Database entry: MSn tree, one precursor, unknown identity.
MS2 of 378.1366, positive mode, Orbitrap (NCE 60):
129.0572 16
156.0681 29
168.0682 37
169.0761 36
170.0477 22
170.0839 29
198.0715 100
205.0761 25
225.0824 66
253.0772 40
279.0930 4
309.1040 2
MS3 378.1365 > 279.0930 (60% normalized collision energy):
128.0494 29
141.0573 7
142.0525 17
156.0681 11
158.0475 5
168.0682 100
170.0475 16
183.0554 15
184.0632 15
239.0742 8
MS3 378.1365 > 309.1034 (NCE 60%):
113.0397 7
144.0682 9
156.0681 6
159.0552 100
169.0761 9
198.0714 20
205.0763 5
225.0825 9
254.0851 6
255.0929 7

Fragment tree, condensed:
C20H17FN5O2+ -(C3H5N3O)-> C17H12FN2O+
C20H17FN5O2+ -(C2H3N3)-> C18H14FN2O2+
Q: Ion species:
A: [M+H]+
Q: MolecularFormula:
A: C20H16FN5O2
Q: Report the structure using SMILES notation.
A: c12ccncc1c(NC(=O)CCn1ccnn1)ccc2Oc1ccc(F)cc1
